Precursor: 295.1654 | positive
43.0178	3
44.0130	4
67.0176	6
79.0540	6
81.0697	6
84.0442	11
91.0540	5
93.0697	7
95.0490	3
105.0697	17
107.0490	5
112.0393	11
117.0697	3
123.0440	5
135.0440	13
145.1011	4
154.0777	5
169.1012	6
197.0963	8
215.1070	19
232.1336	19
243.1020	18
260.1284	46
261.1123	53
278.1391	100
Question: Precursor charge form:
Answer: [M+NH4]+
Question: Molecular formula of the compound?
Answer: C15H19NO4
Question: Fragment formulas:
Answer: 278.1391 C15H20NO4+, 261.1123 C15H17O4+, 260.1284 C15H18NO3+, 243.1020 C15H15O3+, 232.1336 C14H18NO2+, 215.1070 C14H15O2+, 135.0440 C8H7O2+, 105.0697 C8H9+
Question: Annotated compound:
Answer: Pinthunamide
Question: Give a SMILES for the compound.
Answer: CC(=CC(=O)CC12C(=O)OC3(C)CCC1CC32)C(N)=O
Question: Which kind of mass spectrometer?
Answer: Orbitrap ID-X
Question: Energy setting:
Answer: NCE 15/20/60 merged
